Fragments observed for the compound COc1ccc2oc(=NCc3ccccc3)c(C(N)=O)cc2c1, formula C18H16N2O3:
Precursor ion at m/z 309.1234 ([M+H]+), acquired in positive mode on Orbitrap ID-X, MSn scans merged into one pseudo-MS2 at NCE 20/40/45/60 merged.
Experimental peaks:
51.023	3
63.023	3
65.038	26
91.054	100	C7H7+
202.050	2	C11H8NO3+
292.097	7	C18H14NO3+
309.123	64	C18H17N2O3+
